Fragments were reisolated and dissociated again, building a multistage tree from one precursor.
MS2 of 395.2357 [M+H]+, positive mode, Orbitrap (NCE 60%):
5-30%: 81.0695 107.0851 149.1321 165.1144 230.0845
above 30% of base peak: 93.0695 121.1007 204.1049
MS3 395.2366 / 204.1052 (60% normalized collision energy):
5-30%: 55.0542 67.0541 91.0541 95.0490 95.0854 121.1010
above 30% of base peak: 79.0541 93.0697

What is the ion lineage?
C21H35N2O3S+, minus C12H17NO gives C9H18NO2S+
Assigned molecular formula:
C21H34N2O3S
SMILES:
O=C(NCC12CC3CC(CC(C3)C1)C2)N1CCC2(CC1)CCS(=O)(=O)CC2
